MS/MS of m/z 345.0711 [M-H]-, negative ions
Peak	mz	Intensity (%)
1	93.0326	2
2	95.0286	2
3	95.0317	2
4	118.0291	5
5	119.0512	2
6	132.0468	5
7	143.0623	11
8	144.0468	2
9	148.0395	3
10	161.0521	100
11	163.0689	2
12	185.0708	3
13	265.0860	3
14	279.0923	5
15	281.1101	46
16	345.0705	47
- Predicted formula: C17H15FN2O3S
- Fragment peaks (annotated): 118.0291 C7H4NO-
- What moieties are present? sulfonamide; benzene ring; aryl fluoride
- Identify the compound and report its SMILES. O=S(=O)(Cc1noc2ccccc12)NC1(c2ccccc2F)CC1
- Instrument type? Bruker timsTOF Pro 2
- Which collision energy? 20 eV
- Collision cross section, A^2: 174.2
